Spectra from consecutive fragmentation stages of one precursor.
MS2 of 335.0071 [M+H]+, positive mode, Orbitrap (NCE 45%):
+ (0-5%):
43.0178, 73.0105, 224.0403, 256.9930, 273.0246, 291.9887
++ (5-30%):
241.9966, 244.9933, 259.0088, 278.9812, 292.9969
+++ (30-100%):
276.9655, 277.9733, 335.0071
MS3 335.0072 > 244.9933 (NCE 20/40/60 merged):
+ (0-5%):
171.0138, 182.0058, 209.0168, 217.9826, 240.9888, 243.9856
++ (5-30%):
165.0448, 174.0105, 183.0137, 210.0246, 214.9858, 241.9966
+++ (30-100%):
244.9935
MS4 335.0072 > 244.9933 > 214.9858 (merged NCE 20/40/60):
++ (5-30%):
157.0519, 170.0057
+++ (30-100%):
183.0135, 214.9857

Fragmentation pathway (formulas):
C15H12ClN2OS2+ -(C3H6OS)-> C12H6ClN2S+
{"formula": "C15H11ClN2OS2", "smiles": "CC(=O)CSc1ncnc2scc(-c3ccc(Cl)cc3)c12"}
